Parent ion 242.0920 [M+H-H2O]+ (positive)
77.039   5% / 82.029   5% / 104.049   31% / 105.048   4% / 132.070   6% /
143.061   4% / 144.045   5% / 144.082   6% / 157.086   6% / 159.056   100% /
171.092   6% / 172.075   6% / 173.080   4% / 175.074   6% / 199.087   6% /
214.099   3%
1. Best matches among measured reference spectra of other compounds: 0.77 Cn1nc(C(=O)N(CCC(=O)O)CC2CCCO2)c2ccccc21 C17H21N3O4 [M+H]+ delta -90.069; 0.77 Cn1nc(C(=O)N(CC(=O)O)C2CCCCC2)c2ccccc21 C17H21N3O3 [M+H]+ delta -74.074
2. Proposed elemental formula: C13H13N3O3
3. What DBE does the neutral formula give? 9
4. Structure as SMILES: Cc1ccc(-c2noc(C3CCOC(=O)N3)n2)cc1
5. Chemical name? 4-[3-(4-methylphenyl)-1,2,4-oxadiazol-5-yl]-1,3-oxazinan-2-one
6. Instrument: Bruker timsTOF Pro 2
7. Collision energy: 40 eV
8. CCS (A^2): 150.0
